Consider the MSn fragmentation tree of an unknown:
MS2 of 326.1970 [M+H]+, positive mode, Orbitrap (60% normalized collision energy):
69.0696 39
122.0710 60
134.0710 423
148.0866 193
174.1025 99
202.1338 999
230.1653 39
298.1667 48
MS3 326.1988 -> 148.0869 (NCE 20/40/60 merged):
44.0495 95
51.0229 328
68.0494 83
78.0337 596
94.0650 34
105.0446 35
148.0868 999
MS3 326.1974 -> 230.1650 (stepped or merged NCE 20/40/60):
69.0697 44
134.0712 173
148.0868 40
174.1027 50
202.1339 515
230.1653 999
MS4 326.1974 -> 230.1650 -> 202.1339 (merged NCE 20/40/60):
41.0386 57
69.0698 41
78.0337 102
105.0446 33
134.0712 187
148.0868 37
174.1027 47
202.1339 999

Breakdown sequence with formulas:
C18H24N5O+ -(C10H14N2O)-> C8H10N3+
C18H24N5O+ -(C4H4N2O)-> C14H20N3+ -(C2H4)-> C12H16N3+
1. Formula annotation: C18H23N5O
2. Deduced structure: c1cnc(OCC2CCN(c3cc(C4CCC4)ncn3)CC2)cn1
